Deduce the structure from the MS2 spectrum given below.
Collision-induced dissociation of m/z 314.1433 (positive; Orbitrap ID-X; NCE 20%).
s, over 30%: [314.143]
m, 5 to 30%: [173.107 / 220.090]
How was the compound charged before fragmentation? [M+H]+
Empirical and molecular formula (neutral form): C16H19N5S
Structure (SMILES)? c1ccc(N2CC3CCN(c4nnc(C5CC5)s4)C3C2)nc1
